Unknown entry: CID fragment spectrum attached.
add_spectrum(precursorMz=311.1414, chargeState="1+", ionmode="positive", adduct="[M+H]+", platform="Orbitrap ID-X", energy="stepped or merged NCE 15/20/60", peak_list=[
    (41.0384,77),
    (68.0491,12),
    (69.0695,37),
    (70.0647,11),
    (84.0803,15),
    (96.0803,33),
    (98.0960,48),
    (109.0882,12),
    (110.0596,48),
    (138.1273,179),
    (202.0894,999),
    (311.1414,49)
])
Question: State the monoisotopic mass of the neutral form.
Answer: 310.1351
Question: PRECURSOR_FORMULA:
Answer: C15H23N2O3S+
Question: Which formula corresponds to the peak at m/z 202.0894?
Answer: C9H16NO2S+
Question: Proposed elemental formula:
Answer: C15H22N2O3S
Question: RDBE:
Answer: 6
Question: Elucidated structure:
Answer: C1CN(S(=O)(=O)C2CC2)CCC1COc1ccncc1C
